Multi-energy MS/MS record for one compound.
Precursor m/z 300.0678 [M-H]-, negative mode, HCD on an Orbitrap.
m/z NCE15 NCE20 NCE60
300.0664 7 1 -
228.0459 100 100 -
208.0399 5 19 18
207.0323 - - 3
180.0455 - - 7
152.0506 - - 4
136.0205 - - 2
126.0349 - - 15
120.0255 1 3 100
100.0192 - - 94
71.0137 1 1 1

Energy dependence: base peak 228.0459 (C16H6NO-) at low CE -> 120.0255 (C7H3FN-) at high CE.
- From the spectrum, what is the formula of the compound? C16H12FNO4
- Deduced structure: CC(Oc1ccc(Oc2ccc(C#N)cc2F)cc1)C(=O)O
- What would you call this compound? Cyhalofop
